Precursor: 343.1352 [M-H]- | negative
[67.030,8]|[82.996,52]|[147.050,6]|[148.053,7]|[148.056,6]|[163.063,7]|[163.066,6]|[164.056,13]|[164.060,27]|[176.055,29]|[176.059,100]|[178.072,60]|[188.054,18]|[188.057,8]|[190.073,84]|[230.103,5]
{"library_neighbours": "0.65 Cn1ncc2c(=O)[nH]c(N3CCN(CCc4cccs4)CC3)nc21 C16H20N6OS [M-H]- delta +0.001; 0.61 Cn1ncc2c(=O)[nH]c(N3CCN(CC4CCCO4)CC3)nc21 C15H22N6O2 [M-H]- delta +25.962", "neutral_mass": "344.1419", "candidate_formulas": "C16H20N6OS (+1.6 ppm), C12H26ClFN4O2S (-7.1 ppm), C18H20F4O2 (+7.4 ppm), C20H22ClFN2 (-8.9 ppm); 68 CHNOPSFCl formulas within 10 ppm", "formula": "C16H20N6OS", "smiles": "Cn1ncc2c(=O)[nH]c(N3CCCN(Cc4cccs4)CC3)nc21", "instrument": "Bruker timsTOF Pro 2", "collision_energy": "60 eV", "ccs": "184.5"}
